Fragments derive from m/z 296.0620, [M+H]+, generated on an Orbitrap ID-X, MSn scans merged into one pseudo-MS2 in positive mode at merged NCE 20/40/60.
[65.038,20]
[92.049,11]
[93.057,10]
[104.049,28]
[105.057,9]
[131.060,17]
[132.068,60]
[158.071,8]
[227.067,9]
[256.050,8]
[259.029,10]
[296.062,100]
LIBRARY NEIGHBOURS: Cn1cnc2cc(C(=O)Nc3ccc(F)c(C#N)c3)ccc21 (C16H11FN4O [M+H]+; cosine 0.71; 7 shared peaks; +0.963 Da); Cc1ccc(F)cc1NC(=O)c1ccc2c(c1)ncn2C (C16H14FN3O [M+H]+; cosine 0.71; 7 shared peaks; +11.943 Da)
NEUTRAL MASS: 295.0544
FORMULA: C11H7F6N3
CLASS: Azoles / Pyrazoles
SMILES: Nc1ccc(-n2nc(C(F)(F)F)cc2C(F)(F)F)cc1
